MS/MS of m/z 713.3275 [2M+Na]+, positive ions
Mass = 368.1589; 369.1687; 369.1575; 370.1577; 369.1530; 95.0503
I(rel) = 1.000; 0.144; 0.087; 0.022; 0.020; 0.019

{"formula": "C18H23N3O4", "fragments": "368.1589 C18H23N3NaO4+", "smiles": "O=C(Nc1ccc(C(=O)N2CCOCC2)cn1)C1CCOC1C1CC1", "instrument": "Bruker timsTOF Pro 2", "collision_energy": "60 eV", "ccs": "269.2"}
